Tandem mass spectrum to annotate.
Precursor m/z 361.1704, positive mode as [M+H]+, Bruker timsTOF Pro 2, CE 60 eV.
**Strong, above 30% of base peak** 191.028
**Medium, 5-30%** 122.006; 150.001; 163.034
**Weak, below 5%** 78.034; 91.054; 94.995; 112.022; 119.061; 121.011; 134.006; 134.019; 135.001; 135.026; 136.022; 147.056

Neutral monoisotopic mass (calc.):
360.1620
What's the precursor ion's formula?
C18H25N4O2S+
Base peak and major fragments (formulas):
191.028 C9H7N2OS+, 163.034 C8H7N2S+, 147.056 C8H7N2O+, 91.054 C7H7+
Fragment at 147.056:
C8H7N2O+
Single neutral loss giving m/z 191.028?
C9H18N2O
Molecular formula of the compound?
C18H24N4O2S
How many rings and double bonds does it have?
9
Functional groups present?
amide, tertiary amine, morpholine, pyrrolidine, thiophene, pyrazole
Structural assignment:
CC1C(N2CCOCC2)CCN1C(=O)c1cn(C)nc1-c1cccs1
What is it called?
4-[(2R,3R)-2-methyl-1-[1-methyl-3-(thiophen-2-yl)-1H-pyrazole-4-carbonyl]pyrrolidin-3-yl]morpholine
